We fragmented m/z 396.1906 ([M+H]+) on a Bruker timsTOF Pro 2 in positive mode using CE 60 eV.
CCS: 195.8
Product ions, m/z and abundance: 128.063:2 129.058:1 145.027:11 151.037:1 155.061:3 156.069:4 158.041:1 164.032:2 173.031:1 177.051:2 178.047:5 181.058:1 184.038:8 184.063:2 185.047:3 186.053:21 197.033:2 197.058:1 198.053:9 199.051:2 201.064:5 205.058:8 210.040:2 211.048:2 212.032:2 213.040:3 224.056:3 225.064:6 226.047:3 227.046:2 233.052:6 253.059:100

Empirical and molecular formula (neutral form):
C20H24F3N3O2
Structure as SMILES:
CCCOC1CCCN(C(=O)c2cnn(-c3cccc(C(F)(F)F)c3)c2C)C1
